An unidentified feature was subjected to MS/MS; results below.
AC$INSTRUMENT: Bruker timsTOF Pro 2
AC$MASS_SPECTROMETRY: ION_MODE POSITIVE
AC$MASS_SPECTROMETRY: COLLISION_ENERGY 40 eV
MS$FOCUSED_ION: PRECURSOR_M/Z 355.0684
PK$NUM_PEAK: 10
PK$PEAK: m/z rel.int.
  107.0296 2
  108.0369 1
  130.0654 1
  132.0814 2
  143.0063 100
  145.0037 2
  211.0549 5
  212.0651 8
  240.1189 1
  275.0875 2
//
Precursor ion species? [M+H]+. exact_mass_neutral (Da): 354.0605. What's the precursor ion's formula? C16H17ClFN2O2S+. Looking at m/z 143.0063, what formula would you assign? C7H5ClF+. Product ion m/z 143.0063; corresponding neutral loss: C9H12N2O2S. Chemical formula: C16H16ClFN2O2S. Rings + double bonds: 9. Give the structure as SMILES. NS(=O)(=O)c1ccc2c(c1)N(Cc1ccc(F)cc1Cl)CCC2.
